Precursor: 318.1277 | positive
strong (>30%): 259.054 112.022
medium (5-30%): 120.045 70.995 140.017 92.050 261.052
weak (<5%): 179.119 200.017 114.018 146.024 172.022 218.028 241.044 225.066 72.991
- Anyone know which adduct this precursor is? [M+H]+
- Which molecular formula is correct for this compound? C16H19N3O2S
- Looking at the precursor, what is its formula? C16H20N3O2S+
- 2D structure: CCCNC(=O)c1ccccc1NC(=O)Cc1csc(C)n1
- Instrument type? Bruker timsTOF Pro 2
- CE: 20/40/60 eV combined
- CCS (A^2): 178.4
